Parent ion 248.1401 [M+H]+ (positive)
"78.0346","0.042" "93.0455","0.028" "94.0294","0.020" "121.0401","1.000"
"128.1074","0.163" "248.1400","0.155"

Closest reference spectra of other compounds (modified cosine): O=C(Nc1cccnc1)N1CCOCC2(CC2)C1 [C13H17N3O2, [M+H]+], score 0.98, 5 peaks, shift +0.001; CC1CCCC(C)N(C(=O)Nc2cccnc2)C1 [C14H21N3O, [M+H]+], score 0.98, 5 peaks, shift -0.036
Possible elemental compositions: C10H18FN3O3 (-1.6 ppm), C13H17N3O2 (+3.0 ppm), C12H22ClNO2 (-4.4 ppm), C8H18ClN7 (+6.5 ppm); 6 CHNOPSFCl formulas within 10 ppm
Top-ranked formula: C13H17N3O2
For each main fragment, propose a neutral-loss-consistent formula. 128.1074 C7H14NO+, 121.0401 C6H5N2O+, 78.0346 C5H4N+
Inferred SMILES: c1ccncc1NC(=O)N1CCC2OCCC2C1
MS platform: Bruker timsTOF Pro 2
Collision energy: stepped 20/40/60 eV
Collision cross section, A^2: 162.3
